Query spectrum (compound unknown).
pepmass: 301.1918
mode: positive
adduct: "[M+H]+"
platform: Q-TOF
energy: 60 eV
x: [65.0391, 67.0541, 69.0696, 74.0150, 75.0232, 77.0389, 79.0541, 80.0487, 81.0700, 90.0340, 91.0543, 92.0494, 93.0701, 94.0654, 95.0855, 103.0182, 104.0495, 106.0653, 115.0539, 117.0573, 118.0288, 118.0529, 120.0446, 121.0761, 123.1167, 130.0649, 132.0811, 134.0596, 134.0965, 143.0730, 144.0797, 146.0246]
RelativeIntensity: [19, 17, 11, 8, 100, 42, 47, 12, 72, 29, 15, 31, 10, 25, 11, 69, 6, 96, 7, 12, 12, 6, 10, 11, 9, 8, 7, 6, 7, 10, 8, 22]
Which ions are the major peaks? 106.0653 C7H8N+, 81.0700 C6H9+, 75.0232 C6H3+. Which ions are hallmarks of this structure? 77.0389 = phenyl. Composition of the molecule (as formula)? C18H24N2O2. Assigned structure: CC(C)=CC1C(C(=O)Nc2cccc(C(=O)NC)c2)C1(C)C. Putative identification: 3-[2,2-dimethyl-3-(2-methylprop-1-en-1-yl)cyclopropaneamido]-N-methylbenzamide.
